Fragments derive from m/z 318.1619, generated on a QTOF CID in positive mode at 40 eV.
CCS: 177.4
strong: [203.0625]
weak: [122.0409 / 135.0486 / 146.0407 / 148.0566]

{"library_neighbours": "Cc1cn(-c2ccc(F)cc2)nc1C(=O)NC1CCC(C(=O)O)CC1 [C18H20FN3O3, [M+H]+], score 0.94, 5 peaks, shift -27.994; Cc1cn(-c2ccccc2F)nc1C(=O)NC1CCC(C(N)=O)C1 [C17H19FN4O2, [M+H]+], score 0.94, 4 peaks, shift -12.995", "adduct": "[M+H]+", "formula": "C17H20FN3O2", "fragments": "203.0625 C11H8FN2O+", "smiles": "Cc1cn(-c2ccc(F)cc2)nc1C(=O)NC1(C)CCOCC1"}
